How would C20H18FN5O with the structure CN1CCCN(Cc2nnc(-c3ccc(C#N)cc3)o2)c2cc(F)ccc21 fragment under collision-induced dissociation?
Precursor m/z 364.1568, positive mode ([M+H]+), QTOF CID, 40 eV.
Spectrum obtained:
**30-100%** 165.083 [C9H10FN2+]
**5-30%** 151.067 [C8H8FN2+]; 152.074 [C8H9FN2+]; 180.106 [C10H13FN2+]; 193.114 [C11H14FN2+]
**0-5%** 150.069 [C7H8N3O+]; 178.091 [C10H11FN2+]
CCS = 191.7
